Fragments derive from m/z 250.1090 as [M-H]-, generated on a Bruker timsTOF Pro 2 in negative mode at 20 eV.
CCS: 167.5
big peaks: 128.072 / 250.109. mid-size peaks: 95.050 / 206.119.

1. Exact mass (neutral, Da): 251.1158
2. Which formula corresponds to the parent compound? C13H17NO4
3. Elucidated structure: O=C(O)C1CCN(C(=O)CCc2ccco2)CC1
